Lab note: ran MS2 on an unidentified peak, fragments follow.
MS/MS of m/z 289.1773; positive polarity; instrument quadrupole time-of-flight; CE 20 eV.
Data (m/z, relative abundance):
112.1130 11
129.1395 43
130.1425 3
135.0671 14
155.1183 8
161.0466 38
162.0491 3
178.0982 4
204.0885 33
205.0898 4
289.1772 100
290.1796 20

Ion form [M+H]+; neutral M computed as 289.1773 - 1.0073 = 288.1700.
Accurate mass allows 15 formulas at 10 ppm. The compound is C14H20N6O (+0.6 ppm, 8 rings plus double bonds).
Taking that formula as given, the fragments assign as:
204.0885 C9H10N5O+, loss of piperidine (C5H11N)
161.0466 C7H5N4O+, loss of C7H16N2
135.0671 C6H7N4+, loss of C8H14N2O
129.1395 C7H17N2+, loss of C7H4N4O
112.1130 C7H14N+, loss of C7H7N5O
Product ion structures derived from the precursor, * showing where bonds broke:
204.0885 *CCNC(=O)Nc1nc2ccccn2n1
161.0466 *C(=O)Nc1nc2ccccn2n1
135.0671 *Nc1nc2ccccn2n1
129.1395 *NCCN1CCCCC1
The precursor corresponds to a C14H20N6O species with structure O=C(NCCN1CCCCC1)Nc1nc2ccccn2n1.
